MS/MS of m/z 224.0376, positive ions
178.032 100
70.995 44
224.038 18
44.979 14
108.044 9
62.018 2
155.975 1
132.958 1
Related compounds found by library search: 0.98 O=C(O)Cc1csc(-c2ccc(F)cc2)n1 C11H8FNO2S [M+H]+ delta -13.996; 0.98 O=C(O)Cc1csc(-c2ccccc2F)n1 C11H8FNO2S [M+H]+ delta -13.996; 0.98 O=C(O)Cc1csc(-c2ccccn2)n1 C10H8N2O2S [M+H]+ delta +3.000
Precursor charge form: [M+H]+
Enter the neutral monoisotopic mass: 223.0303
Which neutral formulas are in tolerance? C10H9NO3S (0.0 ppm), C8H11F2NS2 (+1.0 ppm), C8H3F2N5O (-1.1 ppm), C10H7ClFN3 (-4.2 ppm), C7H7F2NO5 (+4.9 ppm); 6 CHNOPSFCl formulas within 5 ppm
So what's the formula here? C10H9NO3S
Peak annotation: 178.032 C9H8NOS+
Neutral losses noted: CH2O2 (formic acid (or H2O + CO)) to 178.032
Identify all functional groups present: carboxylic acid; furan; thiazole
Compound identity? [2-(5-methyl-2-furyl)-1,3-thiazol-4-yl]acetic acid
Translate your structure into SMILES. Cc1ccc(-c2nc(CC(=O)O)cs2)o1
Instrument: Orbitrap ID-X
Collision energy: merged NCE 20/30/60
